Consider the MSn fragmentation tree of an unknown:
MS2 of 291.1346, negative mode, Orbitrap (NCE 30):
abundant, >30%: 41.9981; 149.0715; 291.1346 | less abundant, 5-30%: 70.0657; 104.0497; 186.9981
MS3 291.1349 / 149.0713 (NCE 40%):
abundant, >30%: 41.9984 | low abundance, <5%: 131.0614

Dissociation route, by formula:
C15H19N2O4-, minus C7H10O3 gives C8H9N2O-
{"adduct": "[M-H]-", "formula": "C15H20N2O4", "smiles": "CC1CC(NC(=O)NCc2cccc(C(=O)O)c2)C(C)O1"}
